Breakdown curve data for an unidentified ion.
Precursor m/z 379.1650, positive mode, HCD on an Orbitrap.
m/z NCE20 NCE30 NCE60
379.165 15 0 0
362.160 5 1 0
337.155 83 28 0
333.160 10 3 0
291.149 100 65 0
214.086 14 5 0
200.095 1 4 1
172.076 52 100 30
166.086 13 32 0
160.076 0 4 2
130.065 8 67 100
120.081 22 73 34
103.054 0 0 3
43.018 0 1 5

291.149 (C19H19N2O+) dominates at low energy and 130.065 (C9H8N+) at high energy.
Adduct: [M+H]+
Fragments: 337.155 C20H21N2O3+, 333.160 C21H21N2O2+, 291.149 C19H19N2O+, 214.086 C13H12NO2+, 172.076 C11H10NO+, 166.086 C9H12NO2+, 130.065 C9H8N+, 120.081 C8H10N+
Formula: C22H22N2O4
Class: Carboxylic acids and derivatives / Amino acids, peptides, and analogues
Name: EiM08-13451
Smiles: CC(=O)c1cn(CCC(=O)NC(Cc2ccccc2)C(=O)O)c2ccccc12
